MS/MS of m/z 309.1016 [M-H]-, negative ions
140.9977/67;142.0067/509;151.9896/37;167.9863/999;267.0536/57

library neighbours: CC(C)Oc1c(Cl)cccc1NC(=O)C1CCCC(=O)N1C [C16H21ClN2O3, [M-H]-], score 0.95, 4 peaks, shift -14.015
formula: C15H19ClN2O3
precursor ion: C15H18ClN2O3-
neutral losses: C3H6 (propene) to 267.0536
smiles: CC(C)Oc1c(Cl)cccc1NC(=O)C1CCCC(=O)N1
instrument: Bruker timsTOF Pro 2
collision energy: 40 eV
ccs: 171.7
